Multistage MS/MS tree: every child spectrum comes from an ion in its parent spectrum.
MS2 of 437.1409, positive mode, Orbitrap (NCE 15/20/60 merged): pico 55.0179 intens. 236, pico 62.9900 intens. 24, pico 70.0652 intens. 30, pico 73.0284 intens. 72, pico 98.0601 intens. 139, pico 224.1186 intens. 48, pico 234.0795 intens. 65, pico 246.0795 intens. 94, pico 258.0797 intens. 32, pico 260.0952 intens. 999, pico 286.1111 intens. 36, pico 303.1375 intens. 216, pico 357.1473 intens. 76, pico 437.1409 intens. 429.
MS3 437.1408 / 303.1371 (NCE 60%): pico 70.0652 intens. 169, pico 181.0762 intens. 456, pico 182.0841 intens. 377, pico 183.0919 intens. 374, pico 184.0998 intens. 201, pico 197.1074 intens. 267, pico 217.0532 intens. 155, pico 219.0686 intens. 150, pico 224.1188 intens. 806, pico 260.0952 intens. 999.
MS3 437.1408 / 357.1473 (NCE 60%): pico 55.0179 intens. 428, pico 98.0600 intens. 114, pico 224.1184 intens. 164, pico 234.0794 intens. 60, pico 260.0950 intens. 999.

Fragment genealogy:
C20H26ClN4O3S+, minus C4H6O3S gives C16H20ClN4+
C20H26ClN4O3S+, minus CH4O2S gives C19H22ClN4O+
{"adduct": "[M+H]+", "formula": "C20H25ClN4O3S", "class": "Organoheterocyclic compounds > Diazinanes > Piperazines", "smiles": "Cc1cnc(-c2cc(N3CCN(C(=O)CCS(C)(=O)=O)CC3)ncc2Cl)c(C)c1"}
